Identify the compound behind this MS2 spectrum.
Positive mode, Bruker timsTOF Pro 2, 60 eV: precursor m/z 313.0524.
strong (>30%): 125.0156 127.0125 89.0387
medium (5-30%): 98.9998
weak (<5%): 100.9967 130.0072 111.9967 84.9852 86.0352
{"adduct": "[M+H]+", "neutral_mass": "312.0448", "fragments": "125.0156 C7H6Cl+, 89.0387 C7H5+", "formula": "C12H13ClN4O2S", "rdbe": "8", "smiles": "CN(Cc1ccc(Cl)cc1)C(=O)CSc1n[nH]c(=O)[nH]1", "name": "N-[(4-chlorophenyl)methyl]-N-methyl-2-[(5-oxo-4,5-dihydro-1H-1,2,4-triazol-3-yl)sulfanyl]acetamide"}
